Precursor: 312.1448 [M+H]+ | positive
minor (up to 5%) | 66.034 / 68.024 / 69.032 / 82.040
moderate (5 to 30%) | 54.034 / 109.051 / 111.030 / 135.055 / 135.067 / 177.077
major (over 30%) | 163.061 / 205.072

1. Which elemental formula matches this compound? C16H17N5O2
2. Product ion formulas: 205.072 C9H9N4O2+; 177.077 C8H9N4O+; 163.061 C7H7N4O+; 135.067 C6H7N4+; 109.051 C4H5N4+
3. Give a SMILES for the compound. Cc1ccc(NC(=O)CCc2c(C)nc3nc[nH]n3c2=O)cc1
4. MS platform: Orbitrap ID-X, MSn scans merged into one pseudo-MS2
5. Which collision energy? stepped or merged NCE 15/20/40/60
